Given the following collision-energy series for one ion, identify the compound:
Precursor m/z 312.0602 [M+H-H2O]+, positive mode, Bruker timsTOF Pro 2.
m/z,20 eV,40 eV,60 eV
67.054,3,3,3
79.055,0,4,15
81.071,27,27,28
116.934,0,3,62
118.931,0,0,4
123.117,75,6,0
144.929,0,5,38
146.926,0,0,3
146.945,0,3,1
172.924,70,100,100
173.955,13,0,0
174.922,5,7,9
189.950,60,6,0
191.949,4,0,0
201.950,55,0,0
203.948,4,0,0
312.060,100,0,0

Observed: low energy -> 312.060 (C14H19BrNO2+) base peak; high energy -> 172.924 (C5H2BrO2+) base peak.
1. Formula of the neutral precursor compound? C14H20BrNO3
2. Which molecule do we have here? 5-bromo-N-(2-cyclohexyl-2-hydroxypropyl)furan-3-carboxamide
3. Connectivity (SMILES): C1CCCC(C(C)(O)CNC(=O)c2coc(Br)c2)C1
